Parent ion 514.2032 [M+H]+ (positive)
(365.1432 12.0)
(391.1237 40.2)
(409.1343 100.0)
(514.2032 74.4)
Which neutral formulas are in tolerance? C17H32ClN7O9 (+1.8 ppm), C27H27N7O2S (+2.4 ppm), C16H32F5N7O2S2 (-3.9 ppm); 167 CHNOPSFCl formulas within 5 ppm. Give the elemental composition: C27H27N7O2S. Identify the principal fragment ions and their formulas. 391.1237 C21H19N4O2S+, 365.1432 C20H21N4OS+. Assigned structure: c12ccc(N3CCCN(C)CC3)nc1n1c(sc3ccccc31)c(C(=O)NCc1cnc(C)cn1)c2=O. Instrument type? Orbitrap ID-X. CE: 20% (normalized).
